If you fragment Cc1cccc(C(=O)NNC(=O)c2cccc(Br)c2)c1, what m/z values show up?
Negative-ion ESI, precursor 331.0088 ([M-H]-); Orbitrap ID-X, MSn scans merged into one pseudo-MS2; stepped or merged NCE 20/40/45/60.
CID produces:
[41.9982 (25) = CNO- / 78.9187 (53) = Br- / 91.0552 (13) = C7H7- / 135.0449 (9) / 175.0510 (13) = C9H7N2O2- / 197.9556 (5) = C7H5BrNO- / 198.9397 (10) / 331.0088 (100) = C15H12BrN2O2-]
